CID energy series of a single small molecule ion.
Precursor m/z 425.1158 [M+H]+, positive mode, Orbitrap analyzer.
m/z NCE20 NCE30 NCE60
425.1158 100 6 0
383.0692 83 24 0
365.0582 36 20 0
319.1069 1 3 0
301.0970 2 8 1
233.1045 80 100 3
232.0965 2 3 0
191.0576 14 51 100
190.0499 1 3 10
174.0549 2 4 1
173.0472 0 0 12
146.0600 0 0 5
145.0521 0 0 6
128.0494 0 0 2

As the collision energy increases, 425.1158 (C22H21N2O5S+) gives way to 191.0576 (C10H9NO3+) as the dominant ion.
Based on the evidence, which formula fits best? C22H20N2O5S. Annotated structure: Cc1oc2ccc(NS(=O)(=O)c3cccc4cccnc34)cc2c1C(=O)OC(C)C.
